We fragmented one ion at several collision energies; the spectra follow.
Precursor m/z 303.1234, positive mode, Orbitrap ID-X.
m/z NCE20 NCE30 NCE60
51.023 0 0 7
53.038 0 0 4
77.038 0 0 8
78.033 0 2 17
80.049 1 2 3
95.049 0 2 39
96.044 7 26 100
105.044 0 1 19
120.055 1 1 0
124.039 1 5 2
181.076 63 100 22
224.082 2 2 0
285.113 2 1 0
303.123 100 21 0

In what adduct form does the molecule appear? [M+H]+
For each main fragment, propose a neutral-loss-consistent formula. 181.076 C12H9N2+, 105.044 C6H5N2+, 78.033 C5H4N+
Candidate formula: C18H14N4O
Suggested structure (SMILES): O=C(NN=C(c1ccccc1)c1ccccn1)c1ccccn1
Annotated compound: N'-[phenyl(2-pyridinyl)methylene]-2-pyridinecarbohydrazide
